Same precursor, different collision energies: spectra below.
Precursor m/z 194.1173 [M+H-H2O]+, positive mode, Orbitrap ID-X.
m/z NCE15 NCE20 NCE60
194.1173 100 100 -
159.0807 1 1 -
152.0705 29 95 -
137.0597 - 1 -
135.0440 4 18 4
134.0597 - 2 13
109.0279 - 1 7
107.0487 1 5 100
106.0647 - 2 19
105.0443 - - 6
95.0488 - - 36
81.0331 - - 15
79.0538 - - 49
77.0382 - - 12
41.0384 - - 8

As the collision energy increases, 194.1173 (C11H16NO2+) gives way to 107.0487 (C7H7O+) as the dominant ion.
Question: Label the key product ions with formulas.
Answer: 152.0705 C8H10NO2+, 135.0440 C8H7O2+, 134.0597 C8H8NO+, 107.0487 C7H7O+, 106.0647 C7H8N+, 95.0488 C6H7O+, 81.0331 C5H5O+, 79.0538 C6H7+
Question: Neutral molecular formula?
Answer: C11H17NO3
Question: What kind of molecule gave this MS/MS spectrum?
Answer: Phenols / Benzenediols
Question: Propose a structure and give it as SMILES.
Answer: CC(C)NCC(O)c1ccc(O)c(O)c1
Question: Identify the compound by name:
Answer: Isoproterenol
